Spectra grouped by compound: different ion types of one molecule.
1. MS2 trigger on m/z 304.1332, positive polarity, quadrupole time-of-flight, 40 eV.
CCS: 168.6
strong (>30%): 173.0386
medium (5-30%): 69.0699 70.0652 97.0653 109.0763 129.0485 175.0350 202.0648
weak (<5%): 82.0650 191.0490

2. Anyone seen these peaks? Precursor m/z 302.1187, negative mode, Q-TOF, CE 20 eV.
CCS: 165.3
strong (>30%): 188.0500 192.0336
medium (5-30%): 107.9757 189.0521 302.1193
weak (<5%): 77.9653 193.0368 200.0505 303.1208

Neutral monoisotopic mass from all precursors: 303.1259 from 304.1332 as [M+H]+; 303.1260 from 302.1187 as [M-H]-.
Formula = C12H21N3O4S
Fragments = from the [M-H]- precursor, 200.0505 C7H10N3O2S-, 192.0336 C6H10NO4S-, 188.0500 C6H10N3O2S-
Smiles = CC(C)c1nc(S(=O)(=O)NCC(C(=O)O)C(C)C)c[nH]1
